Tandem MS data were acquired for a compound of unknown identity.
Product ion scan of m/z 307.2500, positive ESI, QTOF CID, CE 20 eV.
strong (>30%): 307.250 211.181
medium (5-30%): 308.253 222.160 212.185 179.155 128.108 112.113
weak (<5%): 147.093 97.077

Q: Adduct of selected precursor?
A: [M+H]+
Q: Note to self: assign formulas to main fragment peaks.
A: 211.181 C12H23N2O+; 179.155 C11H19N2+; 112.113 C7H14N+
Q: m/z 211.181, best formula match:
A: C12H23N2O+
Q: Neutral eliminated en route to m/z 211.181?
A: C5H8N2
Q: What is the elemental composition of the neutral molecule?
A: C17H30N4O
Q: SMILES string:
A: COC1CC(c2nc(C)c(C)[nH]2)N(CCN2CCCCC2)C1
